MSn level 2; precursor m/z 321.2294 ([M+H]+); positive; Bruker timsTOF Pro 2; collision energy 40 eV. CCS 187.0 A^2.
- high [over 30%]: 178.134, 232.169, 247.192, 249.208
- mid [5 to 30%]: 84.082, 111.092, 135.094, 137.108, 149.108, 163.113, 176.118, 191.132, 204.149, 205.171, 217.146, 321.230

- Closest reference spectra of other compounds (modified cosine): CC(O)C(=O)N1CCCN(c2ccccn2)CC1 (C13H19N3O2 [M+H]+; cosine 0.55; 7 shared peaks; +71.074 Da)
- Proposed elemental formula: C17H28N4O2
- Peak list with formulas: 249.208 C14H25N4+; 247.192 C14H23N4+; 191.132 C10H15N4+; 178.134 C10H16N3+; 111.092 C6H11N2+
- Can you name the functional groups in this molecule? ester, tertiary amine, piperazine, pyrimidine
- Which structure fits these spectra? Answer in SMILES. O(CC)C(=O)c1nc(N2CCN(CC)CC2)cc(C(C)(C)C)n1
